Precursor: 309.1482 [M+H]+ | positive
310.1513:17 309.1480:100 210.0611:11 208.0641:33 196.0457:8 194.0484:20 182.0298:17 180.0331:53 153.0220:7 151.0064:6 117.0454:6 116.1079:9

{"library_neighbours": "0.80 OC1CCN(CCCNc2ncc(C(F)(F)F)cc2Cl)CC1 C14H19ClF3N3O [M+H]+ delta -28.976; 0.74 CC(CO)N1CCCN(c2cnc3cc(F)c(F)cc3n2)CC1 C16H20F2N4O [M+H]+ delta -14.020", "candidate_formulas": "C15H21ClN4O (+1.7 ppm), C13H20N6OS (-3.3 ppm), C14H26Cl2N2O (-4.2 ppm), C17H21FO4 (-4.8 ppm); 36 CHNOPSFCl formulas within 10 ppm", "formula": "C15H21ClN4O", "groups": "alcohol; tertiary amine; nitrile; pyridine; aryl chloride", "name": "5-chloro-2-[4-(1-hydroxypropan-2-yl)-1,4-diazepan-1-yl]-4-methylpyridine-3-carbonitrile", "smiles": "Cc1c(Cl)cnc(N2CCCN(C(C)CO)CC2)c1C#N", "instrument": "Bruker timsTOF Pro 2", "collision_energy": "20/40/60 eV combined", "ccs": "167.6"}
